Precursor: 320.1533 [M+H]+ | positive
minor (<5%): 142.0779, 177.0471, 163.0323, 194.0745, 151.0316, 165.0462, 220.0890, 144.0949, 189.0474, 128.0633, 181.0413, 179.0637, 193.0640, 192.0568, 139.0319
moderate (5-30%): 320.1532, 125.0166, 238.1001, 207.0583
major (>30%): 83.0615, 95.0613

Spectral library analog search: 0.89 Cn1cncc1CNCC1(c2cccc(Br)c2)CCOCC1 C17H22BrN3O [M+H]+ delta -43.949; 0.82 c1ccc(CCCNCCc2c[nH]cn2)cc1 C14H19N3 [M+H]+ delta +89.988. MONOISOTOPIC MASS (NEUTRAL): 319.1451. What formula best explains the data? C17H22ClN3O. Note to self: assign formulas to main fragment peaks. 125.0166 C7H6Cl+, 95.0613 C5H7N2+, 83.0615 C4H7N2+. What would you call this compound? {[4-(3-chlorophenyl)oxan-4-yl]methyl}[(1-methyl-1H-imidazol-5-yl)methyl]amine. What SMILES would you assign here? Cn1cncc1CNCC1(c2cccc(Cl)c2)CCOCC1. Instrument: Bruker timsTOF Pro 2. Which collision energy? 40 eV. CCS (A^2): 172.9.
